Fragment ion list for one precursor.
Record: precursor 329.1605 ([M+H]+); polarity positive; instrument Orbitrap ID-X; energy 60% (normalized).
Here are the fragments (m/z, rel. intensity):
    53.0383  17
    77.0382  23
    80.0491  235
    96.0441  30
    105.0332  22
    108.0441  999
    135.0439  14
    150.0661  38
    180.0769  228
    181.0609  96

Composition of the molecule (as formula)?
C17H20N4O3
Which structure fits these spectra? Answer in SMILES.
CC(C)Oc1ncccc1CNC(=O)c1cc2c(nn1)CCOC2
